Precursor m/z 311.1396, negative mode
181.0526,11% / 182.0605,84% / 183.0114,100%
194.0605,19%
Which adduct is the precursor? [M-H]-. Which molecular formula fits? C18H20N2O3. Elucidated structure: O=C(O)CCN1CCN(C(=O)c2cccc3ccccc23)CC1. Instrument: Orbitrap ID-X. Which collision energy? 60% (normalized).
